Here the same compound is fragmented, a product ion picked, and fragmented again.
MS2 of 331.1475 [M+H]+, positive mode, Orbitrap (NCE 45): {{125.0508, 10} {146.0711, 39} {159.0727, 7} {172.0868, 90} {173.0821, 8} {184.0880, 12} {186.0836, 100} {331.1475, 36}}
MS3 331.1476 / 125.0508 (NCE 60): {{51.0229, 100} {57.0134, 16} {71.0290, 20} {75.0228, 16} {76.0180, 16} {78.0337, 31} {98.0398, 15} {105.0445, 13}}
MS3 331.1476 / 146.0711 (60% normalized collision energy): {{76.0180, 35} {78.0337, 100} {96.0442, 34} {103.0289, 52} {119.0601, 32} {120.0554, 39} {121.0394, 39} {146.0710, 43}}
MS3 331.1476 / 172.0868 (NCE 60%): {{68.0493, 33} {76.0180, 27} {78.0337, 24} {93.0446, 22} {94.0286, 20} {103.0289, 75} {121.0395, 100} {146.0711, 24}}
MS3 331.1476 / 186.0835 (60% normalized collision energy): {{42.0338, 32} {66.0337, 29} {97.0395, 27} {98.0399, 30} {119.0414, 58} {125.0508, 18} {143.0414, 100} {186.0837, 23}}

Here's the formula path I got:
C16H17F2N6+, minus C10H11FN4 gives C6H6FN2+
C16H17F2N6+, minus C8H9F2N3 gives C8H8N3+
C16H17F2N6+, minus C6H7F2N3 gives C10H10N3+
C16H17F2N6+, minus C8H7N3 gives C8H10F2N3+
formula: C16H16F2N6
smiles: Cc1nc(C(F)F)cc(N2CCN(c3ncccc3C#N)CC2)n1
